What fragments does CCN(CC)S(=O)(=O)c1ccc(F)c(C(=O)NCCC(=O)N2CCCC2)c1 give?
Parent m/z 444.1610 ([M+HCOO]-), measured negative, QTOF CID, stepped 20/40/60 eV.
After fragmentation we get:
strong (>30%): 230.066 [C10H13FNO2S-] 398.154 [C18H25FN3O4S-]
medium (5-30%): 136.044 [C4H10NO2S-] 110.017
weak (<5%): 157.983 157.986
Collision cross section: 198.7
